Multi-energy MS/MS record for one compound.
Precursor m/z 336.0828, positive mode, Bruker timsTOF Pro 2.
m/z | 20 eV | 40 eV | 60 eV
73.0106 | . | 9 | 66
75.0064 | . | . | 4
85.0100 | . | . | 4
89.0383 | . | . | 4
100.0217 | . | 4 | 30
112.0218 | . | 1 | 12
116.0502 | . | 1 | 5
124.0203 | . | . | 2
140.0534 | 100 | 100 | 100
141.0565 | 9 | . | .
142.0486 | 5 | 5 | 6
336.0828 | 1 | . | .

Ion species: [M+H]+. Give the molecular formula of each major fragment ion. 140.0534 C7H10NS+; 100.0217 C4H6NS+. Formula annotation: C15H17N3O2S2. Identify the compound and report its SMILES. N(C(C)(C)c1ncc(C)s1)S(=O)(=O)Cc1cccc(C#N)c1.
